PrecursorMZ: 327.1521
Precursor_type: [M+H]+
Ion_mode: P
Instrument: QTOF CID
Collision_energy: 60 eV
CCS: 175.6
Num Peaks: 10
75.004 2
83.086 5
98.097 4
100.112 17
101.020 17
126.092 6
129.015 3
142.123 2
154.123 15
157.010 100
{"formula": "C16H20F2N2O3", "name": "N-[3-(azepan-1-yl)-3-oxopropyl]-2,4-difluoro-6-hydroxybenzamide", "smiles": "O=C(NCCC(=O)N1CCCCCC1)c1c(O)cc(F)cc1F"}
